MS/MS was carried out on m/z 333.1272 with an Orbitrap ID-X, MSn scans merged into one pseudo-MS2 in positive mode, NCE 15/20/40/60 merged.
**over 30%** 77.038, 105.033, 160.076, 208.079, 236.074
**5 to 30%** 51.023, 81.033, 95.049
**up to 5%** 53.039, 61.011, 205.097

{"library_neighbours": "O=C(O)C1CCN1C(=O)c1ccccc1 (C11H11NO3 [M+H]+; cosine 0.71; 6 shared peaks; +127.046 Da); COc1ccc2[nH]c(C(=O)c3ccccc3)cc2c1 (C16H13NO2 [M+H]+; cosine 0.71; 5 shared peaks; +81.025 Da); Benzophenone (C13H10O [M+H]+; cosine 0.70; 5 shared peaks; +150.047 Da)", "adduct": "[M+H]+", "neutral_mass": "332.1195", "formula": "C17H20N2O3S", "smiles": "CSCCC(NC(=O)c1ccccc1)C(=O)NCc1ccco1"}
